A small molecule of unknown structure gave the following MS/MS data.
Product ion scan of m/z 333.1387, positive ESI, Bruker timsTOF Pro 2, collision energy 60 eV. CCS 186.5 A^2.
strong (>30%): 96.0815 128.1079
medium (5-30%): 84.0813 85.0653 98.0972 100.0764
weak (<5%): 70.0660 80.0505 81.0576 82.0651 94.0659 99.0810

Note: [M+H]+ assumed; M = 333.1387 - 1.0073 = 332.1314 Da.
Only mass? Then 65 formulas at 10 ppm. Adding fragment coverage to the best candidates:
C11H15F3N8O -2.0 ppm, 100%
C16H20N4O2S +2.2 ppm, 100%
C12H20N4O7 -5.3 ppm, 100%
Fragment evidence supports C16H20N4O2S and C12H20N4O7 equally; accepted formula C16H20N4O2S at +2.2 ppm with RDBE 9.
Fragment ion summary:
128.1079 C7H14NO+, loss of C9H7N3OS
100.0764 C5H10NO+, loss of C11H11N3OS
98.0972 C6H12N+, loss of C10H9N3O2S
96.0815 C6H10N+, loss of C10H11N3O2S
85.0653 C5H9O+, loss of C11H12N4OS
Matched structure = 5-[(3-methoxypiperidin-1-yl)methyl]-N-phenyl-1,3,4-thiadiazole-2-carboxamide, C16H20N4O2S, COC1CCCN(Cc2nnc(C(=O)Nc3ccccc3)s2)C1
